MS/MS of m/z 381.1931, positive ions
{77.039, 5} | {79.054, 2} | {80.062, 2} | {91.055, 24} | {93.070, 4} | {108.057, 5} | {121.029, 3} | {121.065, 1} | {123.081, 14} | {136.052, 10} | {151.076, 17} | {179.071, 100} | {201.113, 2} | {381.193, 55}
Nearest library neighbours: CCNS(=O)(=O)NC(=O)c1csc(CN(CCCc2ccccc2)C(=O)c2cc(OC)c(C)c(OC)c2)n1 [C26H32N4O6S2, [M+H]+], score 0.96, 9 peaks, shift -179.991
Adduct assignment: [M+H]+
Top-ranked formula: C21H24N4O3
Give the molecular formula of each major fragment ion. 179.071 C10H11O3+, 151.076 C9H11O2+, 123.081 C8H11O+, 91.055 C7H7+, 77.039 C6H5+
Any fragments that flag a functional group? 77.039 = phenyl
What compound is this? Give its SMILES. COc1cc(C(=O)N2CCC(c3nnc4ccccn34)CC2)cc(OC)c1C
Which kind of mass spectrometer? Bruker timsTOF Pro 2
Which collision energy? 20/40/60 eV combined
CCS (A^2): 194.9
